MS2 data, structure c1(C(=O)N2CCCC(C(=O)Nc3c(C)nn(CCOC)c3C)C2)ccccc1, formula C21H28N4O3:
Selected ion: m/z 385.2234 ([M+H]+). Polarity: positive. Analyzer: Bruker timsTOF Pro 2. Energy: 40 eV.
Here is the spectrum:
mass	relative abundance	label
77.039	96	C6H5+
105.034	999	C7H5O+
170.129	47	C8H16N3O+
188.108	107	C12H14NO+
216.102	34	C13H14NO2+
256.144	22
263.187	39	C14H23N4O+
264.176	27
